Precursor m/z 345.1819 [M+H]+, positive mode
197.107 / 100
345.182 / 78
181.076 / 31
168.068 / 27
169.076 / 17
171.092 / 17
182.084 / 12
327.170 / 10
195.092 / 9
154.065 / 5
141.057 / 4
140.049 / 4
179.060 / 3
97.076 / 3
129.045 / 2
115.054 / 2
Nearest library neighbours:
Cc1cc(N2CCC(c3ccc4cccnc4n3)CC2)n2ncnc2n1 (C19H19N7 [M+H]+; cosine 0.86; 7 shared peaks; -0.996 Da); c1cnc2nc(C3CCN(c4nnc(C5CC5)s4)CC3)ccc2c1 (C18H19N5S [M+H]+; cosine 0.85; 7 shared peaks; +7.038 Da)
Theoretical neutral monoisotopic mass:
344.1749
Formula:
C20H20N6
Deduced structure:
c12cccnc1n(C)c(N1CCC(c3ccc4cccnc4n3)CC1)n2
Best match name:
2-(1-{3-methyl-3H-imidazo[4,5-b]pyridin-2-yl}piperidin-4-yl)-1,8-naphthyridine
MS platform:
Orbitrap ID-X, MSn scans merged into one pseudo-MS2
Collision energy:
merged NCE 20/40/45/60
